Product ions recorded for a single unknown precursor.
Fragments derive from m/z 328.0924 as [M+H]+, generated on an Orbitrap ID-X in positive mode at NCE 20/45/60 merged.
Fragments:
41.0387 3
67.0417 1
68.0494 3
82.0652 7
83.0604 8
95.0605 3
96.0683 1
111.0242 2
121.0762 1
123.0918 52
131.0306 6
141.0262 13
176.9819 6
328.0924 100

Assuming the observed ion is [M+H]+, M is 328.0924 - 1.0073 = 327.0851 Da.
Of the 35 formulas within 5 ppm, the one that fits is C14H15F2N3O2S (-0.6 ppm, RDBE 8).
Diagnostic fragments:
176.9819 C6H3F2O2S+, loss of C8H13N3
123.0918 C7H11N2+, loss of C7H5F2NO2S
95.0605 C5H7N2+, loss of C9H9F2NO2S
83.0604 C4H7N2+, loss of C10H9F2NO2S
Substructures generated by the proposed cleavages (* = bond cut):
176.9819 *S(=O)(=O)c1cc(F)cc(F)c1
95.0605 *Cn1ccnc1C
83.0604 *n1ccnc1C
Formula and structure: C14H15F2N3O2S; Cc1nccn1CC1CN(S(=O)(=O)c2cc(F)cc(F)c2)C1
